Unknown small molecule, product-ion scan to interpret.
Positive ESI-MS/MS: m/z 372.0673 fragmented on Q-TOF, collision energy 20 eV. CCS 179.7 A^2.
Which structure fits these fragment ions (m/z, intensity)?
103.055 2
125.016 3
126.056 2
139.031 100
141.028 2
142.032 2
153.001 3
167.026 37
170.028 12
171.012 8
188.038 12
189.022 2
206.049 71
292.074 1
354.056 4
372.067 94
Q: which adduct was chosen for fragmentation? [M+H]+. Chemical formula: C16H18ClNO5S. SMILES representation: O=C(O)C1CCS(=O)(=O)C12CN(C(=O)CCc1ccccc1Cl)C2.
